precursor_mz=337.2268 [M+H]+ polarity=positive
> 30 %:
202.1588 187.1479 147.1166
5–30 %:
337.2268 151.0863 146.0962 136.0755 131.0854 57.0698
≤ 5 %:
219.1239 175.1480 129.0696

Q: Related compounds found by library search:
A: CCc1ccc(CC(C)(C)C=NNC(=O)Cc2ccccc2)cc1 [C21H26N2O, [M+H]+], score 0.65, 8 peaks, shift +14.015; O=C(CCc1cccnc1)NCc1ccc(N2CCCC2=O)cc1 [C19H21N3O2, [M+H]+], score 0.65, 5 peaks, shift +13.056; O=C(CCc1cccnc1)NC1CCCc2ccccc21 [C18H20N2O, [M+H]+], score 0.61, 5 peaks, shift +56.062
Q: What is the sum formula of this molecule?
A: C22H28N2O
Q: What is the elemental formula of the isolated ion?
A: C22H29N2O+
Q: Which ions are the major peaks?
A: 202.1588 C14H20N+, 187.1479 C14H19+, 147.1166 C11H15+, 146.0962 C10H12N+, 57.0698 C4H9+
Q: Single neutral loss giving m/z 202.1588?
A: C8H9NO
Q: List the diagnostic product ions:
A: 57.0698 = butyl cation
Q: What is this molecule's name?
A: N'-[3-(4-tert-butylphenyl)-2-methylpropylidene]-2-phenylacetohydrazide
Q: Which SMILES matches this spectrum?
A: CC(C=NNC(=O)Cc1ccccc1)Cc1ccc(C(C)(C)C)cc1
Q: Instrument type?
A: Orbitrap ID-X
Q: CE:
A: NCE 20
